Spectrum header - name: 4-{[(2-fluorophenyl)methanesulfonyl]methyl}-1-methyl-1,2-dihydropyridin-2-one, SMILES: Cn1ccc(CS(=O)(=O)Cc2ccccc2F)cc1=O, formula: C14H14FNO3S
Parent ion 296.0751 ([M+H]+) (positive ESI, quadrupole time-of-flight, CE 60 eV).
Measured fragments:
**Tall** 94.066, 123.068 [C7H9NO+]
**Medium** 80.051, 108.045, 122.061
